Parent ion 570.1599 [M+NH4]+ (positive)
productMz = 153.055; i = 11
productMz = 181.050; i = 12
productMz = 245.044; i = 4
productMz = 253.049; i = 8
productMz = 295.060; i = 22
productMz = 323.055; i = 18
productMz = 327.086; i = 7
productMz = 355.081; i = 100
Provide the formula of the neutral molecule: C28H24O12
Compound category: 2-arylbenzofuran flavonoids
Classification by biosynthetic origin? Shikimates and Phenylpropanoids / Lignans
Resolved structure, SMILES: COC(=O)C1c2c(C=CC(=O)OC(Cc3ccc(O)c(O)c3)C(=O)O)ccc(O)c2OC1c1ccc(O)c(O)c1
Identity: Monomethyl lithospermate
Source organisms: Salvia miltiorrhiza, Lithospermum erythrorhizon
MS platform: Orbitrap ID-X
Energy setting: NCE 20%
